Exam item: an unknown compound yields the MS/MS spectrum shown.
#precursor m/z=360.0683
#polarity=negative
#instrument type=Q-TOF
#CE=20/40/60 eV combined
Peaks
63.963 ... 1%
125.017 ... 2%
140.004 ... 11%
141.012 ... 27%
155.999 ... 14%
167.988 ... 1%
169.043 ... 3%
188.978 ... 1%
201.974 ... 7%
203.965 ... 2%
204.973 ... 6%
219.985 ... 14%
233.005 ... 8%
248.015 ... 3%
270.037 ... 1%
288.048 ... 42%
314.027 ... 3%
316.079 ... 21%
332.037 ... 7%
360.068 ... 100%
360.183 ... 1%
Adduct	[M-H]-
Formula	C15H20ClNO5S
Smiles	CCOc1cc(C)c(Cl)cc1S(=O)(=O)N1CCC(C(=O)O)CC1
